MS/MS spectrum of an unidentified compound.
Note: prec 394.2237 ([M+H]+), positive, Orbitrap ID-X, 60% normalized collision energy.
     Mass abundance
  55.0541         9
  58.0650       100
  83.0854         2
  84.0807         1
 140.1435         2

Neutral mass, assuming [M+H]+: 394.2237 - 1.0073 = 393.2164 Da.
24 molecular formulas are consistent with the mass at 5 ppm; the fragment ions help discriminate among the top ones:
C22H27N5O2 -0.1 ppm, 100%
C14H28F5N5O2 +0.3 ppm, 100%
C17H28ClN9 +2.0 ppm, 100%
C16H33Cl2N7 -2.6 ppm, 100%
C21H31NO6 +3.3 ppm, 100%
Equally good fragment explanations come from C22H27N5O2 and C17H28ClN9. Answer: C22H27N5O2, with -0.1 ppm error and RDBE 12.
My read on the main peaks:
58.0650 C3H8N+, loss of C19H20N4O2
55.0541 C4H7+, loss of C18H21N5O2
Top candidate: Branaplam, C22H27N5O2, SMILES CC1(C)CC(Oc2ccc(-c3ccc(-c4cn[nH]c4)cc3O)nn2)CC(C)(C)N1
